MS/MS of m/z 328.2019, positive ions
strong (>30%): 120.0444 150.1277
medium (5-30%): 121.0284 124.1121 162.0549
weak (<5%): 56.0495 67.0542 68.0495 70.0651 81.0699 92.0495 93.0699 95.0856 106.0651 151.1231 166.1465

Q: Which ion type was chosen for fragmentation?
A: [M+H]+
Q: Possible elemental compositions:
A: C19H25N3O2 (-0.2 ppm), C16H29ClF3N (+1.7 ppm), C14H26ClN7 (+2.5 ppm); 13 CHNOPSFCl formulas within 5 ppm
Q: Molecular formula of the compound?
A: C19H25N3O2
Q: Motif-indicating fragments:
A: 70.0651 = pyrrolinium (proline/pyrrolidine immonium)
Q: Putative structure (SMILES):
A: CC(=O)Nc1ccc(C(=O)N2CC(N3CC4CCCC4C3)C2)cc1
Q: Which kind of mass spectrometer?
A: Orbitrap ID-X
Q: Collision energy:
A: NCE 60%
